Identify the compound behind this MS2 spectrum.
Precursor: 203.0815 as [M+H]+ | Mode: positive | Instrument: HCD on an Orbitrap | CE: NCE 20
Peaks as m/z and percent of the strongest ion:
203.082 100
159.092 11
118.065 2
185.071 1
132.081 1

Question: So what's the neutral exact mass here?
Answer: 202.0742
Question: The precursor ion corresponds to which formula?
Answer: C11H11N2O2+
Question: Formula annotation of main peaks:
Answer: 159.092 C10H11N2+
Question: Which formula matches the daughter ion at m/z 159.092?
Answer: C10H11N2+
Question: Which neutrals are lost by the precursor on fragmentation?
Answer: CO2 (carbon dioxide) to 159.092
Question: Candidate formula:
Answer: C11H10N2O2
Question: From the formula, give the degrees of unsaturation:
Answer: 8
Question: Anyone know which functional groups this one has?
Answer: carboxylic acid; benzene ring; pyrazole
Question: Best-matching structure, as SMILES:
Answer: Cc1ccn(-c2ccc(C(=O)O)cc2)n1
Question: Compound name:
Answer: 4-(3-methyl-1H-pyrazol-1-yl)benzoic acid
